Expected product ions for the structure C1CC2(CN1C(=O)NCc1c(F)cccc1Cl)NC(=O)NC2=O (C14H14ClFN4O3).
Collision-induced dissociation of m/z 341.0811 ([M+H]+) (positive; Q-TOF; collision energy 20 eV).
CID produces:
mz,intensity,formula
143.006,14,C7H5ClF+
156.077,100,C6H10N3O2+
182.056,9,C7H8N3O3+
341.081,12,C14H15ClFN4O3+
